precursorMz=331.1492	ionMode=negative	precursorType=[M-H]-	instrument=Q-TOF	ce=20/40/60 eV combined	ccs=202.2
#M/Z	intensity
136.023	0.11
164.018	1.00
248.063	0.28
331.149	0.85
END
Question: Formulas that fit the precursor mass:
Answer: C18H24N2O2S (+1.9 ppm), C18H21FN2O3 (+8.6 ppm), C11H25FN2O8 (-9.1 ppm), C16H23F3N2S (+9.2 ppm); 53 CHNOPSFCl formulas within 10 ppm
Question: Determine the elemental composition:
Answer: C18H24N2O2S
Question: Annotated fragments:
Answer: 248.063 C12H12N2O2S-; 164.018 C8H6NOS-; 136.023 C7H6NS-
Question: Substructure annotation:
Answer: amide; lactam; thioether; benzene ring
Question: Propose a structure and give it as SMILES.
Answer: C1(C(=O)Nc2ccc(SC3CCCCC3)cc2C)CCC(=O)N1
